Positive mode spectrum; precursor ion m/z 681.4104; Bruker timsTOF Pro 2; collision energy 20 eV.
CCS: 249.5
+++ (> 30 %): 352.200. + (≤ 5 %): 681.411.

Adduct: [2M+Na]+
Formula: C19H27N3O2
Precursor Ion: C38H54N6NaO4+
Fragments: 352.200 C19H27N3NaO2+
